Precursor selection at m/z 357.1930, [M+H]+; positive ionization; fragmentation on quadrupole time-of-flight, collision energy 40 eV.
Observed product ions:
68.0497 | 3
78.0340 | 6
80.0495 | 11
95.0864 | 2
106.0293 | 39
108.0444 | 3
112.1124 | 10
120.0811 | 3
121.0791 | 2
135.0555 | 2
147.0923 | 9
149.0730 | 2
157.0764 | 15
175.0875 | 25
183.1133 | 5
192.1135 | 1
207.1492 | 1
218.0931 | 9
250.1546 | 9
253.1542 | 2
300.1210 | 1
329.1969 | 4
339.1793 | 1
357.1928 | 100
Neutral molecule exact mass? 356.1848. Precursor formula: C19H25N4O3+. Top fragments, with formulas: 175.0875 C10H11N2O+, 157.0764 C10H9N2+, 106.0293 C6H4NO+. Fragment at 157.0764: C10H9N2+. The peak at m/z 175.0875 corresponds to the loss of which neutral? C9H14N2O2. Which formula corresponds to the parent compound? C19H24N4O3. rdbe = 10. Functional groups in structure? amide; imide; urea; pyridine; pyrrolidine. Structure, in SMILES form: O=C(c1ccncc1)N1CCC(N2C(=O)NC3(CCCCCC3)C2=O)C1.
